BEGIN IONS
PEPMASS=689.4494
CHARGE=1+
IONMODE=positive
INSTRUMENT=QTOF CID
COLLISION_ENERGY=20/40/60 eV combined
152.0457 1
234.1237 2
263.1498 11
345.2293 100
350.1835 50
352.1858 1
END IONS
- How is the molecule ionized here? [2M+H]+
- Neutral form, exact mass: 344.2212
- Formula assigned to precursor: C38H57N8O4+
- For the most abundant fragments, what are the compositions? 345.2293 C19H29N4O2+, 263.1498 C13H19N4O2+
- m/z 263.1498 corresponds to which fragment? C13H19N4O2+
- Give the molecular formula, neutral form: C19H28N4O2
- What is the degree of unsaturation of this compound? 8
- Substructures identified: amide, pyrrolidine, pyrazole
- Identify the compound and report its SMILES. O=C(Cn1cc(C(=O)N2CC3CCCC3C2)cn1)NC1CCCCC1
- Which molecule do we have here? N-cyclohexyl-2-(4-{octahydrocyclopenta[c]pyrrole-2-carbonyl}-1H-pyrazol-1-yl)acetamide
